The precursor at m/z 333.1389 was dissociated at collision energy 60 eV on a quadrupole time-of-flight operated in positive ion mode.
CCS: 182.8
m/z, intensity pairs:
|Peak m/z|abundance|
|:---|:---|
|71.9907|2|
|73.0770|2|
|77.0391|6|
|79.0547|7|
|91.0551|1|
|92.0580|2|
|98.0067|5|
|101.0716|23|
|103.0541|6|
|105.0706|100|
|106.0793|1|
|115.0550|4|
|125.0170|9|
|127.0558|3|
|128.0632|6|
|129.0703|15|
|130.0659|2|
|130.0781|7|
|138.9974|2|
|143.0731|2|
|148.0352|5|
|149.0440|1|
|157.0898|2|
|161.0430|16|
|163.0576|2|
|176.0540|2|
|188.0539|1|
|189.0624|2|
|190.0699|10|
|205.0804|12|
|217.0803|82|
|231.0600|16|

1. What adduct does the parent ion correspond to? [M+H]+
2. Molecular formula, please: C16H20N4O2S
3. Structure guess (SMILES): Cc1cccc(Cc2cnc(NC(=O)CN(C)CC(N)=O)s2)c1
